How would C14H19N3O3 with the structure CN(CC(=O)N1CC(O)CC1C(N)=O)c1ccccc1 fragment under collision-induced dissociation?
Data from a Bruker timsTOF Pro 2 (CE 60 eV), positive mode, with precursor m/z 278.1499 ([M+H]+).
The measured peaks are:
M/Z;RA;Ion
77.040;0.35;C6H5+
79.056;0.05;C6H7+
91.055;0.08;C7H7+
92.051;0.03;C6H6N+
93.058;0.04;C6H7N+
93.071;0.03;
94.067;0.03;C6H8N+
103.055;0.13;C8H7+
104.051;0.30;C7H6N+
105.058;0.32;C7H7N+
118.066;0.13;C8H8N+
120.082;1.00;C8H10N+
